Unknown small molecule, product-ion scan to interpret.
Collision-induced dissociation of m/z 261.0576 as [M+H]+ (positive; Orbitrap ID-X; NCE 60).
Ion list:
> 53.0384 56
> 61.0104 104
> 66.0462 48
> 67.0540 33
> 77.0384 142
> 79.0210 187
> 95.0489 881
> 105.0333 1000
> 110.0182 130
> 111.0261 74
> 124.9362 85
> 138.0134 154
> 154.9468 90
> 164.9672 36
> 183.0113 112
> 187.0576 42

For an [M+H]+ ion, the uncharged species has mass 261.0576 - 1.0073 = 260.0503 Da.
Mass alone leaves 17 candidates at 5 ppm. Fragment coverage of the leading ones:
C14H12O3S -1.5 ppm, 93%
C9H13ClN4OS +1.8 ppm, 91%
C8H13N4O2PS +2.5 ppm, 94%
C7H12N6OS2 -4.1 ppm, 92%
C7H9FN6O2S +4.4 ppm, 90%
Tie-break: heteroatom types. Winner C14H12O3S (-1.5 ppm, RDBE 9); runner-up C8H13N4O2PS needs more element kinds.
Fragment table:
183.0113 C8H7O3S+, loss of benzene (C6H6)
138.0134 C7H6OS+, loss of C7H7O2
110.0182 C6H6S+, loss of C8H7O3
105.0333 C7H5O+, loss of C7H8O2S; benzoyl
77.0384 C6H5+, loss of C8H8O3S; phenyl
Possible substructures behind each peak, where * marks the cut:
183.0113 *C(=O)c1ccc(C(C)C(=O)O)s1
110.0182 *c1ccc(C(*)C)s1
105.0333 *C(=O)c1ccccc1
77.0384 *c1ccccc1
Based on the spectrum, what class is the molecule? Carbonyl compounds
Answer: tiaprofenic acid; C14H12O3S; c1cc(C(=O)c2ccccc2)sc1C(C)C(=O)O
